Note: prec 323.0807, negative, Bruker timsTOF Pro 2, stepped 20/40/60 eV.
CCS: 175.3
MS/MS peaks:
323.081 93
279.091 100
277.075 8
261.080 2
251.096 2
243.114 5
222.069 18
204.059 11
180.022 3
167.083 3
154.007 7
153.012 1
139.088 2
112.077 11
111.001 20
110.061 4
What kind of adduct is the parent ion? [M-H]-
Neutral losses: CO2 (carbon dioxide) to 279.091
What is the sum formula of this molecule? C15H17ClN2O4
Elucidated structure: CNC(=O)C1CCC(C(=O)O)N(C(=O)c2ccc(Cl)cc2)C1
